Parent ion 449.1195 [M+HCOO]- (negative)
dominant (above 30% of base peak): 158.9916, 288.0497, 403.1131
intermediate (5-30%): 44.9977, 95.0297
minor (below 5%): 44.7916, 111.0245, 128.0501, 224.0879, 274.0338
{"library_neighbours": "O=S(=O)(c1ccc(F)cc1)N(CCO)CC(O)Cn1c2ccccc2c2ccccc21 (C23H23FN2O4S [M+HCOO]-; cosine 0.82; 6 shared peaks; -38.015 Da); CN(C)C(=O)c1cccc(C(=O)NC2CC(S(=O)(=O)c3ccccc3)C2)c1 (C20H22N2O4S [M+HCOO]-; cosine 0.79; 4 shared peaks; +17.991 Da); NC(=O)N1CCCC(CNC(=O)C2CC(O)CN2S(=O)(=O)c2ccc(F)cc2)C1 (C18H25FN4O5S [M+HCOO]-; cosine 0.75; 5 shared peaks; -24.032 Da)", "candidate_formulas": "C28H17FO2 (+0.1 ppm), C20H21FN2O4S (+1.7 ppm), C13H29N2O6PS2 (+2.1 ppm), C15H19ClF6N4 (+2.6 ppm); 92 CHNOPSFCl formulas within 5 ppm", "formula": "C20H21FN2O4S", "precursor_ion": "C21H22FN2O6S-", "fragments": "403.1131 C20H20FN2O4S-, 288.0497 C15H11FNO2S-, 158.9916 C6H4FO2S-", "groups": "amide; sulfone; methoxy; benzene ring; indole; aryl fluoride", "smiles": "c1cc(S(=O)(=O)c2cn(CC(=O)NCCCOC)c3ccccc23)ccc1F", "instrument": "Orbitrap ID-X, MSn scans merged into one pseudo-MS2", "collision_energy": "NCE 15/20/40/60 merged"}
